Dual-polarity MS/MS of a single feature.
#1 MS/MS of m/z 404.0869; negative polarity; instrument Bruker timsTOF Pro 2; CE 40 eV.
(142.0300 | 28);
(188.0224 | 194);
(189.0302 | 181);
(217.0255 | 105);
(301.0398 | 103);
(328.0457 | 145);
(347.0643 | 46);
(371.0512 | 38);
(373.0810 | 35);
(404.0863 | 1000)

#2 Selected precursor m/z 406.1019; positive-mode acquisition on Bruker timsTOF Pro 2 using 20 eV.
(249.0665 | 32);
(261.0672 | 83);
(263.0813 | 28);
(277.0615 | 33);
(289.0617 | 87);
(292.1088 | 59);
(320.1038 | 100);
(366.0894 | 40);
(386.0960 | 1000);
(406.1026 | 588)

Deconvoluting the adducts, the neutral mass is 405.0942 from 404.0869 as [M-H]-; 405.0946 from 406.1019 as [M+H]+.
Formula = C19H14F3N3O4
Fragments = from the [M-H]- precursor, 373.0810 C19H12F3N2O3-; 371.0512 C18H8F3N3O3-; 217.0255 C10H5N2O4-; 189.0302 C9H5N2O3-; 188.0224 C9H4N2O3-
Name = N-methyl-6-nitro-2-oxo-N-{[3-(trifluoromethyl)phenyl]methyl}-1,2-dihydroquinoline-4-carboxamide
Smiles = CN(Cc1cccc(C(F)(F)F)c1)C(=O)c1cc(=O)[nH]c2ccc([N+](=O)[O-])cc12
